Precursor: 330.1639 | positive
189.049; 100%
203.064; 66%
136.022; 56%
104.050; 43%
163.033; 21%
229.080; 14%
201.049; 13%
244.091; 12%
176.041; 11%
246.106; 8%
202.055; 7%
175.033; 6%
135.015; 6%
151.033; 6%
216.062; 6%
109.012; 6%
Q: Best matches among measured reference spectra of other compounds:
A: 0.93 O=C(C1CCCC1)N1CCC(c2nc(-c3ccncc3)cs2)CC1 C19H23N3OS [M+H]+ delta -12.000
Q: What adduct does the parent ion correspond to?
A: [M+H]+
Q: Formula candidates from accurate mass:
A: C18H23N3OS (+1.3 ppm), C15H24FN3O2S (-2.1 ppm), C16H25FNO3P (+3.1 ppm), C12H23ClF3N5 (-8.5 ppm), C15H24ClF4N (+10.0 ppm); 40 CHNOPSFCl formulas within 10 ppm
Q: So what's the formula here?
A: C18H23N3OS
Q: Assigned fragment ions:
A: 203.064 C11H11N2S+; 189.049 C10H9N2S+; 136.022 C7H6NS+
Q: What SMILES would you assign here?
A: CCCCC(=O)N1CCC(c2nc(-c3ccncc3)cs2)CC1
Q: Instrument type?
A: Bruker timsTOF Pro 2
Q: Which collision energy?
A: 60 eV
Q: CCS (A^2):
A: 184.9
